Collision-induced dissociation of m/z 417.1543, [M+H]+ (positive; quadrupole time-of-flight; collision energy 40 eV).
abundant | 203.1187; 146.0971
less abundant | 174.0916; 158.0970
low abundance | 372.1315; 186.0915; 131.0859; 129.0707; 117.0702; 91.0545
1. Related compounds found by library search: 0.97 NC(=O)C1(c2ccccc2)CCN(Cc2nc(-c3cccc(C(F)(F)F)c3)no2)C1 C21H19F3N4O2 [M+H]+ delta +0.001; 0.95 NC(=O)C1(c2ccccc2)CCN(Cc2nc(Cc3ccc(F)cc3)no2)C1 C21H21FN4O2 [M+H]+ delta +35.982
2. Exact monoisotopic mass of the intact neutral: 416.1460
3. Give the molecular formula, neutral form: C21H19F3N4O2
4. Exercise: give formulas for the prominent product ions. 174.0916 C11H12NO+
5. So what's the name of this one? 3-phenyl-1-({3-[4-(trifluoromethyl)phenyl]-1,2,4-oxadiazol-5-yl}methyl)pyrrolidine-3-carboxamide
6. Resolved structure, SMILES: NC(=O)C1(c2ccccc2)CCN(Cc2nc(-c3ccc(C(F)(F)F)cc3)no2)C1
